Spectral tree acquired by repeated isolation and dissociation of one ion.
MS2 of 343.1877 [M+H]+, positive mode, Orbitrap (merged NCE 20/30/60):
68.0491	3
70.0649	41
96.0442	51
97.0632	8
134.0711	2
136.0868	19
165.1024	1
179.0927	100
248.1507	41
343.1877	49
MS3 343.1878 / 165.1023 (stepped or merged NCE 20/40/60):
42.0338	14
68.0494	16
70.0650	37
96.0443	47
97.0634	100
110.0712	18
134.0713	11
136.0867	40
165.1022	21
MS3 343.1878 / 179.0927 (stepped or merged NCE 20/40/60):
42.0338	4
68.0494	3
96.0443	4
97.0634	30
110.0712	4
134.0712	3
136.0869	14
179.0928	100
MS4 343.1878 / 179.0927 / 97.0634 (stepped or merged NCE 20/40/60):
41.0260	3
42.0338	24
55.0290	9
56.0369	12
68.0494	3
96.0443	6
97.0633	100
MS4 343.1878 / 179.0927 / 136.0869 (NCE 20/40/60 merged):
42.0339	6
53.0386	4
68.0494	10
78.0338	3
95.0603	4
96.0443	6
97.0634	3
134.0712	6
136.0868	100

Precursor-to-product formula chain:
C17H23N6O2+, minus C8H10N4O gives C9H13N2O+
C17H23N6O2+, minus C9H12N2O gives C8H11N4O+, minus C4H4NO gives C4H7N3+
C17H23N6O2+, minus C9H12N2O gives C8H11N4O+, minus CHNO gives C7H10N3+
Question: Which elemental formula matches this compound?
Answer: C17H22N6O2
Question: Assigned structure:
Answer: C1CC(Oc2ccncc2)CN1C(=O)NC1CCc2nc(C)nn2C1
